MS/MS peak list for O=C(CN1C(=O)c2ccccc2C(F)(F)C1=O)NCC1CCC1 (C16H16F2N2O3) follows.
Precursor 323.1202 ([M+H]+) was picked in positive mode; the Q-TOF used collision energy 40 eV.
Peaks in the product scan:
69.070 -- 3 C5H9+
84.082 -- 2 C5H10N+
107.030 -- 5
126.092 -- 6 C7H12NO+
130.029 -- 50
132.045 -- 3 C8H6NO+
134.041 -- 7
135.025 -- 20
137.040 -- 12 C8H6FO+
144.044 -- 12 C9H6NO+
150.035 -- 11 C8H5FNO+
151.020 -- 3
159.055 -- 4 C9H7N2O+
162.036 -- 5 C6H6F2NO2+
163.020 -- 6 C9H4FO2+
164.051 -- 22 C9H7FNO+
178.031 -- 6
182.042 -- 100 C9H6F2NO+
192.046 -- 40 C10H7FNO2+
210.037 -- 20 C10H6F2NO2+
Collision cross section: 170.9
